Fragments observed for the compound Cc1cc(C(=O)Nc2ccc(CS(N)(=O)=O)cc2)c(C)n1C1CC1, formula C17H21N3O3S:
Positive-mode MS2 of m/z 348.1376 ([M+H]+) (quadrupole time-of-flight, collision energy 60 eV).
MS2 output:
77.039 170
91.055 193
94.066 395
95.074 202
106.066 156
120.045 273
120.082 160
121.053 310
121.089 144
134.097 157
136.113 209
162.092 999
Ion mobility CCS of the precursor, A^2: 189.4
